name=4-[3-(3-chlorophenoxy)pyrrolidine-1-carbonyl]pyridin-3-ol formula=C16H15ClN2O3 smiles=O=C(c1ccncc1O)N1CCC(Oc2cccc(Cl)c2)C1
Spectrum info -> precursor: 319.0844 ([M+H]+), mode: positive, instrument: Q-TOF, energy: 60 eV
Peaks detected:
ion at 66.034, 88 / ion at 70.066, 110 / ion at 78.034, 1000 / ion at 94.029, 881 / ion at 96.045, 28 / ion at 122.025, 726
CCS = 172.9
